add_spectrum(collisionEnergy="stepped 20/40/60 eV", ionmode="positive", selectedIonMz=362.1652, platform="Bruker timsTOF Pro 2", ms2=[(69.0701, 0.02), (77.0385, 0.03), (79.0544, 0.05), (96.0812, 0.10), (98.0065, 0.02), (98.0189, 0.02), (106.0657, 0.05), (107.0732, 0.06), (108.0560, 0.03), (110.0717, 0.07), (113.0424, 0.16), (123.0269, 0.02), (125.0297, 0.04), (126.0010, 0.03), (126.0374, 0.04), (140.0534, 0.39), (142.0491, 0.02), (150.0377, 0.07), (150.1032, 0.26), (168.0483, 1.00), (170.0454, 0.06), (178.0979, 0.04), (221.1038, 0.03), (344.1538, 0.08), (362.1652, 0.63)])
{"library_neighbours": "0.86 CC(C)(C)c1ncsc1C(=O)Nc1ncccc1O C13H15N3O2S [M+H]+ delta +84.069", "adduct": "[M+H]+", "formula": "C17H23N5O2S", "rdbe": "9", "smiles": "Cn1ccc(N2CCCC(NC(=O)c3scnc3C(C)(C)C)C2=O)n1"}
